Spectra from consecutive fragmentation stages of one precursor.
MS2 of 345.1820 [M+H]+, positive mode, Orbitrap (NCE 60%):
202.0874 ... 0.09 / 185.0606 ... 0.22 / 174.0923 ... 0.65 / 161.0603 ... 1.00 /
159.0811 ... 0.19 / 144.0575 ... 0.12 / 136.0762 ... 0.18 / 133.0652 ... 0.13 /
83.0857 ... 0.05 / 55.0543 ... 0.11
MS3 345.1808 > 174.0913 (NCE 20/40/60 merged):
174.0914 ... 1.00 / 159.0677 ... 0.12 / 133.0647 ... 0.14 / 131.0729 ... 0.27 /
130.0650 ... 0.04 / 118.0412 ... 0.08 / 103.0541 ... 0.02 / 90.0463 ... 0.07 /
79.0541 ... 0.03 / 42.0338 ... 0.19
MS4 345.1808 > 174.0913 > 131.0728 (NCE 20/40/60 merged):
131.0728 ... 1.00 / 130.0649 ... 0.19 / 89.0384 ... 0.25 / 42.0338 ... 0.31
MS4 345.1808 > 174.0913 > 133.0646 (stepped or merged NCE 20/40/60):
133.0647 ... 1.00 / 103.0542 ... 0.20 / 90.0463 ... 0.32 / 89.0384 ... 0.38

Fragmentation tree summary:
C19H25N2O4+ -(C8H13NO3)-> C11H12NO+ -(C2H3O)-> C9H9N+
C19H25N2O4+ -(C8H13NO3)-> C11H12NO+ -(C2H3N)-> C9H9O+
Formula	C19H24N2O4
Smiles	COc1ccc(C2NC(=O)NC(C)=C2C(=O)OC2CCCC2C)cc1
